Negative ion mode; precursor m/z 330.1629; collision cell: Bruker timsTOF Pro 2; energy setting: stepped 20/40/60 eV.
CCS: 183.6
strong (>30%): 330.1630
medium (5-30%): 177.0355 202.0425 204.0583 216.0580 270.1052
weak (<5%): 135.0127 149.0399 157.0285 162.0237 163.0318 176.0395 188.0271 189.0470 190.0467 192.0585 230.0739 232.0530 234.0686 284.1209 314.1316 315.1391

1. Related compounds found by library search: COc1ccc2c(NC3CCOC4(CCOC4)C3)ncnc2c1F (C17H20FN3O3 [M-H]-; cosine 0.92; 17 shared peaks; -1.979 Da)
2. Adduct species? [M-H]-
3. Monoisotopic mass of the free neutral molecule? 331.1696
4. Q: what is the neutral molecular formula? C18H22FN3O2
5. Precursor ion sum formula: C18H21FN3O2-
6. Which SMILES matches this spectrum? COc1ccc2c(NC3CCOC4(CCCC4)C3)ncnc2c1F
7. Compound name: 8-fluoro-7-methoxy-N-{6-oxaspiro[4.5]decan-9-yl}quinazolin-4-amine
